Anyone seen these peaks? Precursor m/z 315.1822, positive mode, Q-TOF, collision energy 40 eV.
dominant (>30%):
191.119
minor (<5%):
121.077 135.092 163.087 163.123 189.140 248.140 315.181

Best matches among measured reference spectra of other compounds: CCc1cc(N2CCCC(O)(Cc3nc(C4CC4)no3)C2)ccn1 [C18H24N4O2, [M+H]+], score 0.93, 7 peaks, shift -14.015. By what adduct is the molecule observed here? [M+H]+. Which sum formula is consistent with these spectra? C17H22N4O2. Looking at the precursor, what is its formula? C17H23N4O2+. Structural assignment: Cc1cc(N2CCCC(O)(Cc3nc(C4CC4)no3)C2)ccn1.
